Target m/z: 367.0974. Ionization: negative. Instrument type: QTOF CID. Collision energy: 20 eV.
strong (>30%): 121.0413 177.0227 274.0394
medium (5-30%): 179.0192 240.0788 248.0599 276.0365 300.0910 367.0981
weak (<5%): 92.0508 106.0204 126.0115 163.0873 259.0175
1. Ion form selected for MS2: [M-H]-
2. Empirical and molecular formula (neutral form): C19H17ClN4O2
3. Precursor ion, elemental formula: C19H16ClN4O2-
4. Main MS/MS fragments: 274.0394 C13H9ClN3O2-; 248.0599 C12H11ClN3O-; 177.0227 C9H6ClN2-; 163.0873 C9H11N2O-; 121.0413 C6H5N2O-
5. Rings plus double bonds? 13
6. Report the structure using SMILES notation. c1ccc(NC(=O)CN(C)C(=O)c2cnn(-c3cccc(Cl)c3)c2)cc1
